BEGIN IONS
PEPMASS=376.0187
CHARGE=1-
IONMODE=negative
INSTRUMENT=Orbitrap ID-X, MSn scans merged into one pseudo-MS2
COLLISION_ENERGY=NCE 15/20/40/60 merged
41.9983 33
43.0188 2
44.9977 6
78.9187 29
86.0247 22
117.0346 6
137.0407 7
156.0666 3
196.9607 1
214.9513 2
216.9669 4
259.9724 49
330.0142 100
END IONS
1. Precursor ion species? [M+HCOO]-
2. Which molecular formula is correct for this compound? C13H15BrFNO3
3. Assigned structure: CC(O)(C(=O)NC1CC(O)C1)c1ccc(F)c(Br)c1
